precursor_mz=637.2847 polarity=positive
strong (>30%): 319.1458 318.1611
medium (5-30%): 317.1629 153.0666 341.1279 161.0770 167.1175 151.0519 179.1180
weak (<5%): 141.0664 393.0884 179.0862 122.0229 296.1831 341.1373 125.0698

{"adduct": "[2M+H]+", "formula": "C17H19FN2O3", "precursor_ion": "C34H39F2N4O6+", "smiles": "O=C(NCc1ccoc1)NCC1CCOC1c1ccc(F)cc1", "instrument": "Bruker timsTOF Pro 2", "collision_energy": "stepped 20/40/60 eV", "ccs": "240.1"}
